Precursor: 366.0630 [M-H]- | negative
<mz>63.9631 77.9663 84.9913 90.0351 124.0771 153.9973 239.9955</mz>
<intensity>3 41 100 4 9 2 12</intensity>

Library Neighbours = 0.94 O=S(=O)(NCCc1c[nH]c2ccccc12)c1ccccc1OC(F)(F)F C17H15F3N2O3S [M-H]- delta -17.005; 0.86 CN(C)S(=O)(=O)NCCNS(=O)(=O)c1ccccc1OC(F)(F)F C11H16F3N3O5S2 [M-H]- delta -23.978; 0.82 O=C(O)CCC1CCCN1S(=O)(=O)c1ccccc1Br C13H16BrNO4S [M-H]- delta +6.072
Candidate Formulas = C14H16F3NO5S (+0.4 ppm), C14H20Cl2FN3OS (+4.0 ppm), C18H16F3NS2 (+7.2 ppm), C17H12F3NO5 (+9.6 ppm); 137 CHNOPSFCl formulas within 10 ppm
Formula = C14H16F3NO5S
Smiles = O=C(O)C1CCC(NS(=O)(=O)c2ccccc2OC(F)(F)F)CC1
Name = 4-[2-(trifluoromethoxy)benzenesulfonamido]cyclohexane-1-carboxylic acid
Instrument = Bruker timsTOF Pro 2
Collision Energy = 60 eV
Ccs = 172.6
